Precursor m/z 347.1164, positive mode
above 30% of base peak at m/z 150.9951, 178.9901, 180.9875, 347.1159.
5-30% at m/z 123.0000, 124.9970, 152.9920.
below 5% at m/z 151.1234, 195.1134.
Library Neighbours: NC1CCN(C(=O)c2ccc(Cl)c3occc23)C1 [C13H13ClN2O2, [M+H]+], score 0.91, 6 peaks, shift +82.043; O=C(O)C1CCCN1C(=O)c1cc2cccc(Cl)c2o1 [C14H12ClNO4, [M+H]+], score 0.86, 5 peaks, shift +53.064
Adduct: [M+H]+
Neutral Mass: 346.1084
Candidate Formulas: C17H11FN8 (+0.2 ppm), C12H23FO8S (-1.9 ppm), C18H19ClN2O3 (+2.0 ppm), C10H23ClN4O5S (+3.9 ppm), C12H20F2O9 (+4.6 ppm); 92 CHNOPSFCl formulas within 10 ppm
Formula: C18H19ClN2O3
Fragments: 178.9901 C9H4ClO2+, 151.1234 C9H15N2+, 150.9951 C8H4ClO+, 123.0000 C7H4Cl+
Groups: amide; lactam; benzene ring; piperidine; furan; aryl chloride
Smiles: O=C(c1ccc(Cl)c2occc12)N1CCCC(N2CCCC2=O)C1
Instrument: Bruker timsTOF Pro 2
Collision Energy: 20/40/60 eV combined
Ccs: 177.6
